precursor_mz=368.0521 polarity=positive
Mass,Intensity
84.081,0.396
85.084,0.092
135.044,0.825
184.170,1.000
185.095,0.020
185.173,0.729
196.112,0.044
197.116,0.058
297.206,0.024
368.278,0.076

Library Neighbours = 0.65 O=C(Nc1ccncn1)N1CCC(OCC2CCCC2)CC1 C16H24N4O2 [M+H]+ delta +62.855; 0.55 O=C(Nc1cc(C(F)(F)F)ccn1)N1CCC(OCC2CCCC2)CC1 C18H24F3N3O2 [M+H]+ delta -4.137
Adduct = [M+H]+
Candidate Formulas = C18H13N3O2S2 (-0.3 ppm), C14H16ClF2NO4S (-2.3 ppm), C16H14ClNO7 (-2.9 ppm), C20H14ClNO2S (+3.9 ppm), C12H15ClF5NO2S (+4.4 ppm); 72 CHNOPSFCl formulas within 5 ppm
Formula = C20H14ClNO2S
Precursor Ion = C20H15ClNO2S+
Instrument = Orbitrap ID-X
Collision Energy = 20% (normalized)
